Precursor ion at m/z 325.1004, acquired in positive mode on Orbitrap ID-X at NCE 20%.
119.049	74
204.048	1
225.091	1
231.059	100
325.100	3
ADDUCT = [M+H]+
FORMULA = C18H16N2O2S
FRAGMENTS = 231.059 C12H11N2OS+, 119.049 C8H7O+
SMILES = Cc1ccc(C(=O)Nc2nc(COc3ccccc3)cs2)cc1
